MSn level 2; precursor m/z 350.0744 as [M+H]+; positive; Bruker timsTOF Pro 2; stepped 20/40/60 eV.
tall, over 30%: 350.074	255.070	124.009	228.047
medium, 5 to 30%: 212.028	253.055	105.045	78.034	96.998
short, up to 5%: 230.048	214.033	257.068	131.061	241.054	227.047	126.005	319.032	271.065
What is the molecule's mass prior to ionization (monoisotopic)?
349.0667
Composition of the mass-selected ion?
C14H16N5O2S2+
Major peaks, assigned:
255.070 C13H11N4S+, 253.055 C13H9N4S+, 212.028 C11H6N3S+
Write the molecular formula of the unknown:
C14H15N5O2S2
What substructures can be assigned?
sulfonamide, pyridine, thiophene, pyrimidine
Identify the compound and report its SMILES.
CNS(=O)(=O)CCNc1nc(-c2ccccn2)nc2sccc12
